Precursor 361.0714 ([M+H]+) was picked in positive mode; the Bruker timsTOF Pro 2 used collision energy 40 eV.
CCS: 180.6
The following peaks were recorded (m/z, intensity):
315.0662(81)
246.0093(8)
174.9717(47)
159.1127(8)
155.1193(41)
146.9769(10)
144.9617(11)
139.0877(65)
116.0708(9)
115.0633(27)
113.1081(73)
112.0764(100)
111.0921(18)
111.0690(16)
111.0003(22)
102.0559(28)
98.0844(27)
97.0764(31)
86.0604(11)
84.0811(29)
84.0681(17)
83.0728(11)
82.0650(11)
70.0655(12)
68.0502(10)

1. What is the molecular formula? C15H18Cl2N2O4
2. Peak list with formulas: 315.0662 C14H17Cl2N2O2+; 174.9717 C7H5Cl2O+; 139.0877 C7H11N2O+; 113.1081 C6H13N2+; 112.0764 C6H10NO+
3. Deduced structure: CC(C(=O)O)N1CCN(C(=O)COc2ccc(Cl)cc2Cl)CC1
